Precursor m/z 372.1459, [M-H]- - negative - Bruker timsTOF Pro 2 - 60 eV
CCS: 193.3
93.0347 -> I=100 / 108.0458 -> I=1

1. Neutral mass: 373.1525
2. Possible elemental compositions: C13H20F5N5O2 (-1.4 ppm), C20H23NO6 (+1.7 ppm), C15H24ClN5O4 (+4.0 ppm), C13H28NO9P (+8.1 ppm), C13H24ClN9S (-8.6 ppm); 75 CHNOPSFCl formulas within 10 ppm
3. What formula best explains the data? C20H23NO6
4. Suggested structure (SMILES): C1CC(N(CC(=O)O)C(=O)c2cc(COc3ccccc3)c(C)o2)CCO1
